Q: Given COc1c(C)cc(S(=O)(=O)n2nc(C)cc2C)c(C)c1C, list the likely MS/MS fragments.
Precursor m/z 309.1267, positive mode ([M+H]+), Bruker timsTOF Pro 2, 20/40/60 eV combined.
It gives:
S, over 30%: m/z 91.055 121.102 [C9H13+] 149.097 [C10H13O+] 213.059 [C10H13O3S+]
M, 5 to 30%: m/z 77.040 [C6H5+] 79.056 93.071 103.056 [C8H7+] 105.071 [C8H9+] 115.055 [C9H7+] 116.063 [C9H8+] 119.087 [C9H11+] 131.087 [C10H11+] 134.074 [C9H10O+] 165.092
CCS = 168.5
